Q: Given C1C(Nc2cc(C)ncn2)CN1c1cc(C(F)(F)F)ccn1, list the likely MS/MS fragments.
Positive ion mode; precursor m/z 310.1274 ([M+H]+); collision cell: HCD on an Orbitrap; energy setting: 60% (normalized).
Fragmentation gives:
109.076, 257
110.071, 321 = C5H8N3+
122.071, 285 = C6H8N3+
136.087, 329 = C7H10N3+
148.087, 817 = C8H10N3+
164.032, 394
175.048, 256 = C7H6F3N2+
201.064, 1000 = C9H8F3N2+
